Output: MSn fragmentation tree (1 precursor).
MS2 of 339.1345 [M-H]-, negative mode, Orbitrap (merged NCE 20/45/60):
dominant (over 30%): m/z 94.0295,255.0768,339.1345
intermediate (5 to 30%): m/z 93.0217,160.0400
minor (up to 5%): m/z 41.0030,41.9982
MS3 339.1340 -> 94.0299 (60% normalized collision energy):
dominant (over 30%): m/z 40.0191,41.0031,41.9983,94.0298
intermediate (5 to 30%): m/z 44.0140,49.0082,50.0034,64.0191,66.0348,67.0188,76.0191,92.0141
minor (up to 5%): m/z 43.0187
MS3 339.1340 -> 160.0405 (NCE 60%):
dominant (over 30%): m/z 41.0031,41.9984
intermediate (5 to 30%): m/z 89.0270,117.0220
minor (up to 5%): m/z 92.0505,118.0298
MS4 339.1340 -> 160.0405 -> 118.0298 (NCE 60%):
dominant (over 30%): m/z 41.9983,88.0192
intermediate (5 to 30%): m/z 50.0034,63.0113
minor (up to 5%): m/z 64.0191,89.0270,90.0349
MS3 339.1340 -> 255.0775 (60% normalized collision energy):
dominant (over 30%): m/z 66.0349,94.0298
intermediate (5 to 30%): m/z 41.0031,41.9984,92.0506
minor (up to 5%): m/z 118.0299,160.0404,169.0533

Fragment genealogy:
C19H19N2O4- -(C14H15NO3)-> C5H4NO-
C19H19N2O4- -(C10H13NO2)-> C9H6NO2- -(C2H2O)-> C7H4NO-
C19H19N2O4- -(C5H8O)-> C14H11N2O3-
Formula	C19H20N2O4
Smiles	CC(=O)c1ccc(NC(=O)c2ccnc(OC3CCOCC3)c2)cc1
